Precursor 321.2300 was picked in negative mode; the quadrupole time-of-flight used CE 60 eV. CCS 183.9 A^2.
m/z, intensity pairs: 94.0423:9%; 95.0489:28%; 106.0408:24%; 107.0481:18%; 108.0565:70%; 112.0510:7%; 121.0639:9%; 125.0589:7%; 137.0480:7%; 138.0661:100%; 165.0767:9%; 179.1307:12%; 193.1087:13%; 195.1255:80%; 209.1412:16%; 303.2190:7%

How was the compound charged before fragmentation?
[M-H]-
Annotate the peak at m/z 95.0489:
C6H7O-
What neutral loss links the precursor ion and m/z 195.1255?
C8H14O
What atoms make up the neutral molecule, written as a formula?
C17H30N4O2
Does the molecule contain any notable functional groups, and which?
alcohol, methoxy, tertiary amine, piperidine
SMILES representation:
COCc1n[nH]c(C2CCCCN2CC2(O)CCC(C)CC2)n1
